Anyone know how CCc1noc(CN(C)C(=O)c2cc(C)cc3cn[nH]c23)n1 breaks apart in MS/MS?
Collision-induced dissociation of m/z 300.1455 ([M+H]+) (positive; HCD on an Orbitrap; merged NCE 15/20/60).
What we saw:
dominant | 104.0497, 177.0659
intermediate | 95.0494, 131.0609 [C8H7N2+], 159.0554 [C9H7N2O+], 300.1458 [C15H18N5O2+]
